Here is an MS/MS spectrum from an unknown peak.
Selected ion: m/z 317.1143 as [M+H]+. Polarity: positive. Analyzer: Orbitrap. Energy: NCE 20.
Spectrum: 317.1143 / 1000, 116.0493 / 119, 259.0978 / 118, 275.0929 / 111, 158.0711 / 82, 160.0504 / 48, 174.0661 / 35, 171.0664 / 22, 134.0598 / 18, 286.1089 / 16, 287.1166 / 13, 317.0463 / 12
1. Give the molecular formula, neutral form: C17H12N6O
2. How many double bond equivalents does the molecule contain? 15
3. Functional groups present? nitrile; benzene ring; imidazole
4. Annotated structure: N#Cc1ccccc1Cn1c(-c2nonc2N)nc2ccccc21
